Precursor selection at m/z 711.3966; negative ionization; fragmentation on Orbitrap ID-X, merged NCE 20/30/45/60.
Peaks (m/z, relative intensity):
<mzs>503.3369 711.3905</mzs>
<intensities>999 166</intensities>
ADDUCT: [M+HCOO]-
FORMULA: C36H58O11
NP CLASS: Terpenoids; Triterpenoids; Oleanane triterpenoids
NAME: chebuloside II
SMILES: CC1(C)CCC2(C(=O)OC3OC(CO)C(O)C(O)C3O)CCC3(C)C(=CCC4C5(C)CC(O)C(O)C(C)(CO)C5C(O)CC43C)C2C1
REPORTED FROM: Siphoneugena densiflora, Combretum quadrangulare, Terminalia macroptera and 3 more
